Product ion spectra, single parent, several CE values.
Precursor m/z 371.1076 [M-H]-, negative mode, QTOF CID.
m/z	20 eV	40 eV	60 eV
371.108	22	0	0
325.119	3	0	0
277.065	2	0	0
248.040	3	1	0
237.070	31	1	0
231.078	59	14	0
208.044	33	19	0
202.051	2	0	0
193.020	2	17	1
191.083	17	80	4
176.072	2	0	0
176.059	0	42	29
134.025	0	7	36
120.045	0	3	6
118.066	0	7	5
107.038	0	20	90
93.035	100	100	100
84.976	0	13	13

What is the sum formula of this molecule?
C19H20N2O4S
Best-matching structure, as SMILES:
COc1ccc(NC(=O)C2CSCN2C(=O)COc2ccccc2)cc1
